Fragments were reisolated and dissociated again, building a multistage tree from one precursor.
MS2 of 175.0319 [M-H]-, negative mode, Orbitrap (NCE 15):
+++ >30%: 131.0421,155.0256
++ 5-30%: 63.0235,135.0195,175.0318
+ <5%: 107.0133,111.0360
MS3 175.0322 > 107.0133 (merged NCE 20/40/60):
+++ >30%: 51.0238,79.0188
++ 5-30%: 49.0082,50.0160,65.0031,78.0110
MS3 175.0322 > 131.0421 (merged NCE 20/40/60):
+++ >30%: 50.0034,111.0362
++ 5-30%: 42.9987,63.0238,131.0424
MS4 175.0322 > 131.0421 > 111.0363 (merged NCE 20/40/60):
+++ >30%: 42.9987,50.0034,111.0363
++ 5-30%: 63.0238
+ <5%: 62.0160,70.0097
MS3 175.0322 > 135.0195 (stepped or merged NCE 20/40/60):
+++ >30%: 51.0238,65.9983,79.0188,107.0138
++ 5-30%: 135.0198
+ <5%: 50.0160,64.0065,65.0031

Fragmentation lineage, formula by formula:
C6H5F2N2O2- -(CO2)-> C5H5F2N2- -(FH)-> C5H4FN2-
C6H5F2N2O2- -(F2H2)-> C6H3N2O2-
FORMULA: C6H6F2N2O2
SMILES: Cc1[nH]nc(C(F)F)c1C(=O)O
